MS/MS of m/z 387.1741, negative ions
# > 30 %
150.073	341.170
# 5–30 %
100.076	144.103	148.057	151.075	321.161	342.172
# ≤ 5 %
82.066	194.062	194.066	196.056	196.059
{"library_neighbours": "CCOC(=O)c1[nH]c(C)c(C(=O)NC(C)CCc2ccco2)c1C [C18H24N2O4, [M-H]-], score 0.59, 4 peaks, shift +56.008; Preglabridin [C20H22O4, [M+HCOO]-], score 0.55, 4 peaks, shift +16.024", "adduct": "[M+HCOO]-", "formula": "C17H24F2N2O3", "fragments": "341.170 C17H23F2N2O3-; 150.073 C9H9FN-; 148.057 C9H7FN-", "name": "N-[2-(2,4-difluorophenyl)propyl]-3-(2-hydroxypropyl)morpholine-4-carboxamide", "smiles": "CC(O)CC1COCCN1C(=O)NCC(C)c1ccc(F)cc1F", "instrument": "Bruker timsTOF Pro 2", "collision_energy": "20/40/60 eV combined", "ccs": "185.7"}
